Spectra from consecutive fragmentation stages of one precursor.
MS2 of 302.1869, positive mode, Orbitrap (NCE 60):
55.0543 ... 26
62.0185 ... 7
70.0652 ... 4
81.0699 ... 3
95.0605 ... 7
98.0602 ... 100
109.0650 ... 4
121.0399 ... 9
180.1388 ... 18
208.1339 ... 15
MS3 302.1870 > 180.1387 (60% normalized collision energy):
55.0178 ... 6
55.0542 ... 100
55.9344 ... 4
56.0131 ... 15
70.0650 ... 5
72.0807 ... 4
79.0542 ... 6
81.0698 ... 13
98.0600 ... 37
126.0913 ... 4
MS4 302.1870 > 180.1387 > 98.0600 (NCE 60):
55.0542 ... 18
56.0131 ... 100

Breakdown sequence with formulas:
C17H24N3O2+ -(C6H6N2O)-> C11H18NO+ -(C6H10)-> C5H8NO+
adduct: [M+H]+
formula: C17H23N3O2
smiles: O=C(Nc1ccncc1)C1CCCCC1C(=O)N1CCCC1
